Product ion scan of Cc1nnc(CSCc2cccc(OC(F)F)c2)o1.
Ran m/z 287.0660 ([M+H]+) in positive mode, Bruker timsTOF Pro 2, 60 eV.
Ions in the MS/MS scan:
107.0495,1.00 C7H7O+|109.0452,0.75 C7H6F+|77.0385,0.57 C6H5+|83.0291,0.55|79.0541,0.18 C6H7+|147.0263,0.18|157.0464,0.14 C8H7F2O+|131.0610,0.13
Ion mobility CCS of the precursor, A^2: 151.1
